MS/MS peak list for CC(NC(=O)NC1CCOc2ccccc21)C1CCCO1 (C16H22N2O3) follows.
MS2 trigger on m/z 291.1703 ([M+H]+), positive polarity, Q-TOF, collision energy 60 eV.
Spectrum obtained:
77.0387 39
79.0544 32
81.0703 4
91.0545 4
98.0971 2
99.0810 7
103.0544 27
105.0706 100
115.0552 5
131.0512 3
133.0651 18
Ion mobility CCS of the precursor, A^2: 163.1
